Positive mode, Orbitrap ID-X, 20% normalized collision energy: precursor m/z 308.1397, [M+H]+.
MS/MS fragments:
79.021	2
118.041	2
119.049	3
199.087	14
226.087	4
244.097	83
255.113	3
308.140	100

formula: C18H17N3O2
smiles: Cc1ccc(OCc2cccc(C(=O)N3CC(C#N)C3)c2)cn1
